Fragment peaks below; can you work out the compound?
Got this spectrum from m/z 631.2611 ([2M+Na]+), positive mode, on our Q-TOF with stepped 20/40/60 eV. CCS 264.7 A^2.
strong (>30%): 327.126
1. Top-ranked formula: C15H20N4OS
2. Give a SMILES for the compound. CCC(C)(NC(=O)c1cc(C2CC2)n(C)n1)c1nccs1
